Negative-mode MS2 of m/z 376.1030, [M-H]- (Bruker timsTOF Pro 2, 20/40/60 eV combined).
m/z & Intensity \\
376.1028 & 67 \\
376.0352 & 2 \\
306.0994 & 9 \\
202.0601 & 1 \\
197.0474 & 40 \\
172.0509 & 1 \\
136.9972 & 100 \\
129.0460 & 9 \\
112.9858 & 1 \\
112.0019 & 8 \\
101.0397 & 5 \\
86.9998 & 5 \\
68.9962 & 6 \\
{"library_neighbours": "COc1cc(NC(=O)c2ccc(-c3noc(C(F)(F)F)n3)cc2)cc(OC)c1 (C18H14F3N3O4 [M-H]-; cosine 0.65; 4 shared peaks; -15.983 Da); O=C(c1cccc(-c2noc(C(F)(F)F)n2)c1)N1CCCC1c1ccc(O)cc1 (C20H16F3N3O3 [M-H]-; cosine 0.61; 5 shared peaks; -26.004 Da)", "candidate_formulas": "C13H20ClN5O6 (+0.2 ppm), C17H14F3N5O2 (+0.8 ppm), C14H16ClN9O2 (-3.4 ppm), C13H22F3NO6S (-4.6 ppm); 115 CHNOPSFCl formulas within 10 ppm", "formula": "C17H14F3N5O2", "fragments": "306.0994 C16H12N5O2-, 136.9972 C3F3N2O-, 129.0460 C8H5N2-, 68.9962 CF3-", "smiles": "O=C(NC1(c2noc(C(F)(F)F)n2)CCCC1)c1cnnc2ccccc12"}
